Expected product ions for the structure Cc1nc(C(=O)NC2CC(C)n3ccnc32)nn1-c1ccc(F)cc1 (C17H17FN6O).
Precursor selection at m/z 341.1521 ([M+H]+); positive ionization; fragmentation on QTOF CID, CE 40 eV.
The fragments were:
{"peaks": [
  {"mz": 106.053, "intensity": 107},
  {"mz": 119.061, "intensity": 73, "ion": "C7H7N2+"},
  {"mz": 121.077, "intensity": 999},
  {"mz": 204.057, "intensity": 50, "ion": "C10H7FN3O+"}
]}
CCS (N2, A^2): 186.0
